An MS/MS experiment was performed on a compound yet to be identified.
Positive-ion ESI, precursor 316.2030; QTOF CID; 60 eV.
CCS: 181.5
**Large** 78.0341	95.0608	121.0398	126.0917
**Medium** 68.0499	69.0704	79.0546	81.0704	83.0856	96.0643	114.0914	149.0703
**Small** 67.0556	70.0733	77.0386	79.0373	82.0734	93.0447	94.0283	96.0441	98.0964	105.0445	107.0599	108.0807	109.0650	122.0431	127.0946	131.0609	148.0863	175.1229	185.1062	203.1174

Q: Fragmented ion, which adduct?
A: [M+H]+
Q: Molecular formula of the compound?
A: C18H25N3O2
Q: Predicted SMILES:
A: O=C(Nc1cccnc1)C1CCC(NC(=O)C2CCCC2)CC1
